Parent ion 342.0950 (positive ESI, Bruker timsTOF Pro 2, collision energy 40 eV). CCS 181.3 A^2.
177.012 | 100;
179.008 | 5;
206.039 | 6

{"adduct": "[M+H]+", "formula": "C14H19N3O3S2", "groups": "amide; sulfone; thiophene; pyrazole", "smiles": "CC(C)(C)S(=O)(=O)CCNC(=O)c1cc(-c2cccs2)n[nH]1", "name": "N-[2-(2-methylpropane-2-sulfonyl)ethyl]-3-(thiophen-2-yl)-1H-pyrazole-5-carboxamide"}
